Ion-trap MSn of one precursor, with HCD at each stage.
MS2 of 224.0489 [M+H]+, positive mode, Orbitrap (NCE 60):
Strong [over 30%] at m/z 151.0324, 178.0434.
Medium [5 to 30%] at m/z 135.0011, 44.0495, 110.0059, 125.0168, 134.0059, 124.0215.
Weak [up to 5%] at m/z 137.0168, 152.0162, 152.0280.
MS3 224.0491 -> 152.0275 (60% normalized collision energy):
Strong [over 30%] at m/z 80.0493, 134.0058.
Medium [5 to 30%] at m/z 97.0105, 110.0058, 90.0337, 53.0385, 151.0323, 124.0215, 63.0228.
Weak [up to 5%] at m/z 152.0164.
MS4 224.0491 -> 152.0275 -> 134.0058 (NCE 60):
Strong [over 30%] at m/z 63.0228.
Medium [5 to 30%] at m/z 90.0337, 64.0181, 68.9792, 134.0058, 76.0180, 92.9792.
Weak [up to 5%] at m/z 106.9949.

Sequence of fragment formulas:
C9H10N3O2S+ -(C3H4O2)-> C6H6N3S+
Which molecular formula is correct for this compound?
C9H9N3O2S
Candidate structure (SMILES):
c12ccsc1ncnc2NC(C)C(=O)O
